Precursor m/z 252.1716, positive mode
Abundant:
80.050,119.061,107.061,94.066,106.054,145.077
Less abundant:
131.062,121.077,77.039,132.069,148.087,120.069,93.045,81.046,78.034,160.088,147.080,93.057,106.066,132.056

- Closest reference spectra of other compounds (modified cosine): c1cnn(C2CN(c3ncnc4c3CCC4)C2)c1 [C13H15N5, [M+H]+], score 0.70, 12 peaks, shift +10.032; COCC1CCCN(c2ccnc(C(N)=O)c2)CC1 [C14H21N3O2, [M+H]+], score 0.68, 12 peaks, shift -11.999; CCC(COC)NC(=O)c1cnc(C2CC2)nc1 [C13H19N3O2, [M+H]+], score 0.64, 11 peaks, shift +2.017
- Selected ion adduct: [M+H]+
- Which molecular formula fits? C13H21N3O2
- Assign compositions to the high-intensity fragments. 119.061 C7H7N2+; 107.061 C6H7N2+; 80.050 C5H6N+
- Functional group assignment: alcohol, methoxy, pyrimidine
- Propose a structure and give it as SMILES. COCc1nc(C)cc(N(CC(C)O)C2CC2)n1
- MS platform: Bruker timsTOF Pro 2
- Collision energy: 60 eV
- CCS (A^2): 160.1
